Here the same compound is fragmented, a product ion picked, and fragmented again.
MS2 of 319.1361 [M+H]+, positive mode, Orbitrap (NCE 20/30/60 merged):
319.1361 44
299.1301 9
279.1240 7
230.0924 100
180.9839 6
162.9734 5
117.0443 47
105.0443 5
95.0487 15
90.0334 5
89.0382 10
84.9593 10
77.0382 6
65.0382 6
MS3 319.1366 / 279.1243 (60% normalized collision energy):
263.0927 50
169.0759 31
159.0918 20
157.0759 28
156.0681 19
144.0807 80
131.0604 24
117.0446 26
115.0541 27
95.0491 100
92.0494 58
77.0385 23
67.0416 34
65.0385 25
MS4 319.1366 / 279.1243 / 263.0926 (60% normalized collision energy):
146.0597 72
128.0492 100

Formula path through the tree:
C16H17F2N4O+, minus F2H2 gives C16H15N4O+, minus CH4 gives C15H11N4O+
Question: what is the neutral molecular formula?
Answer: C16H16F2N4O
Question: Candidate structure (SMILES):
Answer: O=C(NC1(C(F)F)CC1)c1nc(C2CC2)n(-c2ccccc2)n1
